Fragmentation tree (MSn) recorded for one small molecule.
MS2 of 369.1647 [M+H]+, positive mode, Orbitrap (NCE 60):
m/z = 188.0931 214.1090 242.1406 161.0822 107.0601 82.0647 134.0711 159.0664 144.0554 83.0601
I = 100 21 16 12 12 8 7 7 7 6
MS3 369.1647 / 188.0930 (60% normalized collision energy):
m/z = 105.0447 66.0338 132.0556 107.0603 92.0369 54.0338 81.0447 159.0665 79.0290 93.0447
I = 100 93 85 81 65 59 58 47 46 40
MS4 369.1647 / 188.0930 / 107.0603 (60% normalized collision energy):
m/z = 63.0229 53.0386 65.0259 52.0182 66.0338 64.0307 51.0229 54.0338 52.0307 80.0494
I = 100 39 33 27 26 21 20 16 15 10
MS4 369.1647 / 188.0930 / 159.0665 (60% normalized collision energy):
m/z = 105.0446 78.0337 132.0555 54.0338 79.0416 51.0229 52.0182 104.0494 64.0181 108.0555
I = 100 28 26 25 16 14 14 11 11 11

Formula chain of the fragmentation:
C16H20F3N6O+, minus C7H10F3NO gives C9H10N5+, minus C3H3N3 gives C6H7N2+
C16H20F3N6O+, minus C7H10F3NO gives C9H10N5+, minus CH3N gives C8H7N4+
FORMULA: C16H19F3N6O
SMILES: Cn1nccc1-c1ccc(N2CCC(C(=O)NCC(F)(F)F)CC2)nn1
